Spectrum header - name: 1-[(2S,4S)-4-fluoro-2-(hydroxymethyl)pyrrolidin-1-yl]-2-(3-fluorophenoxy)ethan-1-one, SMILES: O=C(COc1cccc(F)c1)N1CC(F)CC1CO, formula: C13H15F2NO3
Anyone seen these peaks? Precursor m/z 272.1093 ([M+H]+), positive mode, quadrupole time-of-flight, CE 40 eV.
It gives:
Intense (above 30% of base peak)	95.029 [C6H4F+]	97.045 [C6H6F+]	102.072 [C5H9FN+]	125.040 [C7H6FO+]
Moderate (5-30%)	75.023 [C6H3+]	77.039 [C6H5+]	80.050 [C5H6N+]	82.065 [C5H8N+]	86.040 [C4H5FN+]	100.056 [C5H7FN+]	101.064 [C5H8FN+]	130.066 [C6H9FNO+]	132.082 [C6H11FNO+]	143.074 [C7H10FNO+]
